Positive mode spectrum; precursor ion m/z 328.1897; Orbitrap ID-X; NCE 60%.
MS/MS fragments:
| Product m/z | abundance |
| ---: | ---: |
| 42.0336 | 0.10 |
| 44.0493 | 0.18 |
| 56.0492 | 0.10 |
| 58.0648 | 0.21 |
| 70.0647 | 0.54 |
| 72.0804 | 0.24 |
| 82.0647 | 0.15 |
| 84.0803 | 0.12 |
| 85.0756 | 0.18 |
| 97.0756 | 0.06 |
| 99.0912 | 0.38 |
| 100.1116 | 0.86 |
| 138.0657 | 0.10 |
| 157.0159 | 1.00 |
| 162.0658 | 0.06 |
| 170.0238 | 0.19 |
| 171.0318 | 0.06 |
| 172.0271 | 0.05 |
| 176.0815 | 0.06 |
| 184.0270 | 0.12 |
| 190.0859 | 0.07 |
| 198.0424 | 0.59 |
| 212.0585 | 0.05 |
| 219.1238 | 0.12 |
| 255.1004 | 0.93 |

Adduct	[M+H]+
Candidate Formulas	C15H26ClN5O (-0.5 ppm), C13H30FN3OS2 (+3.0 ppm), C14H30ClNO5 (+3.6 ppm); 14 CHNOPSFCl formulas within 5 ppm
Formula	C15H26ClN5O
Fragments	255.1004 C11H16ClN4O+, 198.0424 C8H9ClN3O+, 157.0159 C6H6ClN2O+, 100.1116 C6H14N+, 70.0647 C4H8N+
Smiles	CCN(CC)CCn1ncc(N2CCN(C)CC2)c(Cl)c1=O
